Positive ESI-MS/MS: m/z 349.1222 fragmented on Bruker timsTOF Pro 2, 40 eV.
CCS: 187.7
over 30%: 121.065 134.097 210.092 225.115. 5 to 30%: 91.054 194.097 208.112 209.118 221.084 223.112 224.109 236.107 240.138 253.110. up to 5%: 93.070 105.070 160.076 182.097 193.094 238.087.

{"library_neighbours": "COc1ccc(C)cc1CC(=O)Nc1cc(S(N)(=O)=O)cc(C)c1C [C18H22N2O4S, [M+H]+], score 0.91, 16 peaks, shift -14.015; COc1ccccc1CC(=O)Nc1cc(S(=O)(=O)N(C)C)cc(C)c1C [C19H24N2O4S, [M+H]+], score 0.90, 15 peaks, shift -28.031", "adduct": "[M+H]+", "candidate_formulas": "C17H20N2O4S (+1.6 ppm), C18H16N6S (-2.3 ppm), C14H27ClF2OS2 (-3.1 ppm), C15H17FN6OS (-5.6 ppm), C9H19ClF2N6O4 (+7.1 ppm); 93 CHNOPSFCl formulas within 10 ppm", "formula": "C17H20N2O4S", "smiles": "COc1ccccc1CC(=O)Nc1cc(S(N)(=O)=O)cc(C)c1C"}
